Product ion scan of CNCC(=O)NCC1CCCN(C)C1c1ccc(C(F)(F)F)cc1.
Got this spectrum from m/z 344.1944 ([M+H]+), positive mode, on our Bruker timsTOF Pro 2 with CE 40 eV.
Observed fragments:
101.072:65[C4H9N2O+] 114.128:77[C7H16N+] 175.095:100 177.049:63 190.081:65 202.084:59[C10H11F3N+] 257.137:80
